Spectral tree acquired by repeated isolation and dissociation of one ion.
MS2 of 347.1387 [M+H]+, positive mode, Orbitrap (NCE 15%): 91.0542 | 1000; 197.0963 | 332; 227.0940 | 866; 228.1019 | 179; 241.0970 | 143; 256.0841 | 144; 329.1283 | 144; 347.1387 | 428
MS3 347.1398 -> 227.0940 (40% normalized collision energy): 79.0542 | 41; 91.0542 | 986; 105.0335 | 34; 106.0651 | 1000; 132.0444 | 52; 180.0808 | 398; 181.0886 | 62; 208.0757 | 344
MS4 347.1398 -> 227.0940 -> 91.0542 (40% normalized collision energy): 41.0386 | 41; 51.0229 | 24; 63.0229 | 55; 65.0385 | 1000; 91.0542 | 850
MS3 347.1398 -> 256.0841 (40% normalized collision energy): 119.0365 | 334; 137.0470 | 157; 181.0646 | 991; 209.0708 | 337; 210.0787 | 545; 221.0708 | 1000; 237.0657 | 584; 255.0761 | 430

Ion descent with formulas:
C21H19N2O3+ -(C7H7)-> C14H12N2O3+
formula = C21H18N2O3
smiles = O=C(O)c1ccccc1NN=Cc1ccccc1OCc1ccccc1
